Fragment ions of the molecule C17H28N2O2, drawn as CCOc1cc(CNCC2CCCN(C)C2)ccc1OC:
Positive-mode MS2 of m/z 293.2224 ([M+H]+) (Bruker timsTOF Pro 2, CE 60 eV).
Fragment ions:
66.0464 (5)[C5H6+]  77.0390 (6)[C6H5+]  79.0546 (6)[C6H7+]  91.0551 (5)[C7H7+]  94.0415 (65)[C6H6O+]  107.0492 (4)[C7H7O+]  109.0653 (5)[C7H9O+]  122.0367 (78)[C7H6O2+]  137.0600 (100)[C8H9O2+]  165.0913 (12)[C10H13O2+]
CCS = 164.3
